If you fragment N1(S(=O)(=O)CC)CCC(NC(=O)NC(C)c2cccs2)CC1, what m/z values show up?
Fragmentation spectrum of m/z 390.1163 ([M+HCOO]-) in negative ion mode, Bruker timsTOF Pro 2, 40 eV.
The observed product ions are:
[63.963, 7]  [82.996, 7]  [93.002, 29]  [125.072, 12]  [126.038, 16]  [134.026, 3]  [163.054, 4]  [191.086, 100]
Ion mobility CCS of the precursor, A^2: 190.6
